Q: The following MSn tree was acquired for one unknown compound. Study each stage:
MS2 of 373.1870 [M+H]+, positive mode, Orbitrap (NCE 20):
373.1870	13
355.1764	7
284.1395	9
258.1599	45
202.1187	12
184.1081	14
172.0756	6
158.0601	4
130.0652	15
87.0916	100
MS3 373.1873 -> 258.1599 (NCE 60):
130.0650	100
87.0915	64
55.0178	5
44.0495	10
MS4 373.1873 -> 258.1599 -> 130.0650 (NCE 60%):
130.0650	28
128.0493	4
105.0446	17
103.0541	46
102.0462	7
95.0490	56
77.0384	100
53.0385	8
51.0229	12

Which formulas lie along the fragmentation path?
C19H25N4O4+ -(C4H5NO3)-> C15H20N3O+ -(C6H12N2O)-> C9H8N+
Composition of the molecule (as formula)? C19H24N4O4. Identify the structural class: Indoles and derivatives / Tryptamines and derivatives. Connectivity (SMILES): O=C(O)CCNC(=O)N1CCN(C(=O)CCc2c[nH]c3ccccc23)CC1.
